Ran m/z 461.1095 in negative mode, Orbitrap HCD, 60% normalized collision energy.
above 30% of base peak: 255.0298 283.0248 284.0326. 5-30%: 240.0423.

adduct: [M-H]-
neutral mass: 462.1162
formula: C22H22O11
precursor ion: C22H21O11-
groups: phenol, alcohol, methoxy, glycoside, benzene ring
name: Tectoridin
smiles: COc1c(OC2OC(CO)C(O)C(O)C2O)cc2occ(-c3ccc(O)cc3)c(=O)c2c1O
main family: Iridaceae
